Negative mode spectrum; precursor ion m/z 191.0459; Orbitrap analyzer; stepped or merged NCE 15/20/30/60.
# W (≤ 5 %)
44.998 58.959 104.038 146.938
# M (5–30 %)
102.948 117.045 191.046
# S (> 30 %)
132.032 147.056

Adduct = [M-H]-
Candidate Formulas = C7H10F2N2S (-0.5 ppm), C9H8N2O3 (-1.6 ppm)
Formula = C9H8N2O3
Fragments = 147.056 C8H7N2O-; 132.032 C7H4N2O-; 117.045 C7H5N2-
Rdbe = 7
Smiles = O=C(O)Cn1c(=O)[nH]c2ccccc21
